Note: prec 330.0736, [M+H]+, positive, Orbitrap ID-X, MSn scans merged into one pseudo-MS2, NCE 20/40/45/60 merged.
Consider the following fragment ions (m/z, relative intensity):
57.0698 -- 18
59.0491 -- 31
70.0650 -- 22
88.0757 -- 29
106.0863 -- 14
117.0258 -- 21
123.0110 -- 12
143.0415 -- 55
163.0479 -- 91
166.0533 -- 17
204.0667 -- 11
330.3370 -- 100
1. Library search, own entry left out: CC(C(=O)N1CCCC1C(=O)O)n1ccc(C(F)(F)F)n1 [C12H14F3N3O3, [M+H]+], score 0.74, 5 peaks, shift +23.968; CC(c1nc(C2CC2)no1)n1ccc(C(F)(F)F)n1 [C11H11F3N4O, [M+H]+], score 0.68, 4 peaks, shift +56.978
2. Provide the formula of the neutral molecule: C10H14F3N3O4S
3. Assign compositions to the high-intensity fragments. 163.0479 C6H6F3N2+; 143.0415 C6H5F2N2+; 59.0491 C3H7O+
4. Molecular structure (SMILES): COCCS(=O)(=O)NC(=O)C(C)n1ccc(C(F)(F)F)n1
